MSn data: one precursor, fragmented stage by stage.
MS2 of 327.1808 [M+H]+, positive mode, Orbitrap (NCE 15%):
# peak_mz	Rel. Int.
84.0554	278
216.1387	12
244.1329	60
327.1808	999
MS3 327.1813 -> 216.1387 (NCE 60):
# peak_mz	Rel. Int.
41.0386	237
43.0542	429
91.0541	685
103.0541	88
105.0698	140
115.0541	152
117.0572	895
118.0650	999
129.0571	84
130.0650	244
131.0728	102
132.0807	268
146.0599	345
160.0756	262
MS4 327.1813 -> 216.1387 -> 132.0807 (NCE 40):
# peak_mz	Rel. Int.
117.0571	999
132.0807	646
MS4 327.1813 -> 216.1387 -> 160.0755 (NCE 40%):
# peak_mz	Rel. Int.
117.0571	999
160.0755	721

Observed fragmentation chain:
C18H23N4O2+ -(C4H5N3O)-> C14H18NO+ -(C5H8O)-> C9H10N+
C18H23N4O2+ -(C4H5N3O)-> C14H18NO+ -(C4H8)-> C10H10NO+
Formula: C18H22N4O2
Smiles: CC(C)CCn1ccc2c(OCC(=O)Nc3ncc[nH]3)cccc21
